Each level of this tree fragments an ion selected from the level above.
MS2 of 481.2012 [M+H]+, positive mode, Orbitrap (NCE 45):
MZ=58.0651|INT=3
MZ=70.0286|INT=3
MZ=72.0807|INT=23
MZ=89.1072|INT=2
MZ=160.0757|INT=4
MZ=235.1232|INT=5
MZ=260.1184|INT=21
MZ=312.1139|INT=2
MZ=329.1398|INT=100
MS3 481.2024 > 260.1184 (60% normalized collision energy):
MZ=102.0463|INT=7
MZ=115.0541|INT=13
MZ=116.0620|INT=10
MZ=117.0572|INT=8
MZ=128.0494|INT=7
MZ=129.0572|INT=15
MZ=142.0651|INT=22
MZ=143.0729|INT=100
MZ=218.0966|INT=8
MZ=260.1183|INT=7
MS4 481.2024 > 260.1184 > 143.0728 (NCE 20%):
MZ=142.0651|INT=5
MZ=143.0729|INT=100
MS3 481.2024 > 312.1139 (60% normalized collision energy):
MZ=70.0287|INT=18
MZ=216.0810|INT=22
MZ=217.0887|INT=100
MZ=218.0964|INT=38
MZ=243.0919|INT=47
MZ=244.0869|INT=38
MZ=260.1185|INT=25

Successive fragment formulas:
C24H29N6O3S+ -(C4H15N3O2S)-> C20H14N3O+
- Formula: C24H28N6O3S
- Identity: Sulfatinib
- Annotation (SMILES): Cc1cc2cc(Oc3ccnc(Nc4cccc(CS(=O)(=O)NCCN(C)C)c4)n3)ccc2[nH]1
